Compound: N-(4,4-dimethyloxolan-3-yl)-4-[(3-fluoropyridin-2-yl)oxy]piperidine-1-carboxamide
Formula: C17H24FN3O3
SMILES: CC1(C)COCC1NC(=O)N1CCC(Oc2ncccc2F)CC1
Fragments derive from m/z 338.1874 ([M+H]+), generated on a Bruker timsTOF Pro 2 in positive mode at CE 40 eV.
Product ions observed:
67.0551(0.073), 82.0657(0.035), 84.0815(1.000), 110.0607(0.355), 114.0355(0.097), 225.1605(0.210)
